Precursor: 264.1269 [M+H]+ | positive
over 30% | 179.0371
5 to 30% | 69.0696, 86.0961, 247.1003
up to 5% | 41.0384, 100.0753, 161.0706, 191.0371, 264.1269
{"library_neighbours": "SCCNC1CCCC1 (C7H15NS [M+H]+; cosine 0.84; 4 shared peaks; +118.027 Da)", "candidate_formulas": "C10H19FN3O2P (-1.0 ppm), C14H18ClN3 (+2.7 ppm), C12H17N5S (-3.2 ppm); 8 CHNOPSFCl formulas within 5 ppm", "formula": "C14H18ClN3", "fragments": "247.1003 C14H16ClN2+, 191.0371 C10H8ClN2+, 179.0371 C9H8ClN2+, 86.0961 C5H12N+, 69.0696 C5H9+", "class": "Aminoquinolines and derivatives", "smiles": "CC(CCCN)Nc1ccnc2cc(Cl)ccc12", "name": "Didesethyl Chloroquine", "instrument": "Orbitrap ID-X", "collision_energy": "NCE 45%"}
